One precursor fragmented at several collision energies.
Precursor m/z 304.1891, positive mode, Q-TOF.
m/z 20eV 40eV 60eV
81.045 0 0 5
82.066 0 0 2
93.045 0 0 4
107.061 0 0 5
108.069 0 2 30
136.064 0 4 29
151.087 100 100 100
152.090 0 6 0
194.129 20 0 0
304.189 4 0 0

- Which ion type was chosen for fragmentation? [M+H]+
- Molecular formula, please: C14H21N7O
- Molecular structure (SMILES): CC(C)c1cc(C(=O)NC(C)c2nnnn2C2CC2)nn1C
